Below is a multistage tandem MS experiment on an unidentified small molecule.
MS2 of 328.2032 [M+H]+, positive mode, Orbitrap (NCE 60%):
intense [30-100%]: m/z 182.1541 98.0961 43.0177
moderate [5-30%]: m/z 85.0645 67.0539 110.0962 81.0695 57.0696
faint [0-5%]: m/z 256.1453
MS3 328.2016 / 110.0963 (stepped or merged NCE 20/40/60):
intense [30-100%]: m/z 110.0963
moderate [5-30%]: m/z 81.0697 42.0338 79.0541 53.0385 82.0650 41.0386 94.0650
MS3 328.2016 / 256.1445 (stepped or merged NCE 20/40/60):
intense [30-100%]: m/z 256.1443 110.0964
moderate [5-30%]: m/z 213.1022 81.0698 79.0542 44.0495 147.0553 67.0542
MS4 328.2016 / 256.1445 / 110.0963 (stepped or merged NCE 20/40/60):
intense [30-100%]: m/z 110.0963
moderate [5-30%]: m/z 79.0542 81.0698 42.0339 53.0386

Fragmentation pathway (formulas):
C19H26N3O2+, minus C12H14N2O2 gives C7H12N+
C19H26N3O2+, minus C4H8O gives C15H18N3O+, minus C8H6N2O gives C7H12N+
- What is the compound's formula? C19H25N3O2
- What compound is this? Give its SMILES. O=c1c2ccccc2ncn1CC1CCN(CC2CCCO2)CC1
